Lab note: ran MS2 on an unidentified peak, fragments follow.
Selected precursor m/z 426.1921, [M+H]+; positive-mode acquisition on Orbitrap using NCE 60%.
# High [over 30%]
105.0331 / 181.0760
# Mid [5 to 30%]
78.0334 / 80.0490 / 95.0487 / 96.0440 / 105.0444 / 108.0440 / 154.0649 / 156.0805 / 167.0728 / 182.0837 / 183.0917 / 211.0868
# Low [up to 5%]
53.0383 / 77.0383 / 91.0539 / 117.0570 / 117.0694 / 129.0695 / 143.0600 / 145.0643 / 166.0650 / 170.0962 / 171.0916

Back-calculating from [M+H]+, 426.1921 - 1.0073 yields a neutral mass of 425.1848 Da.
Neutral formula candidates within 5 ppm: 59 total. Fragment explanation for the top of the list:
C17H27N7O4S +0.7 ppm, 100%
C25H23N5O2 -0.8 ppm, 100%
C16H25FN9O2P -1.1 ppm, 100%
C20H23F4N5O +2.2 ppm, 100%
Result: C25H23N5O2 (-0.8 ppm, RDBE 17). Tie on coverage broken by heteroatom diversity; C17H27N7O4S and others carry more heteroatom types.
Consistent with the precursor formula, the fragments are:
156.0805 C11H10N+, loss of C14H14N4O2
154.0649 C11H8N+, loss of C14H16N4O2
129.0695 C10H9+, loss of C15H15N5O2
108.0440 C6H6NO+, loss of C19H18N4O
105.0331 C7H5O+, loss of C18H19N5O; benzoyl
96.0440 C5H6NO+, loss of C20H18N4O
95.0487 C6H7O+, loss of C19H17N5O
80.0490 C5H6N+, loss of C20H18N4O2
78.0334 C5H4N+, loss of C20H20N4O2
Parts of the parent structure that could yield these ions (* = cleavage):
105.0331 *C(=O)c1ccccc1
80.0490 *C1CCN(*)CC1
Pretty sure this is O=C(c1ccccc1)C1CCN(C(=O)c2nnn(-c3ccccc3)c2-n2cccc2)CC1 - formula checks out as C25H23N5O2.
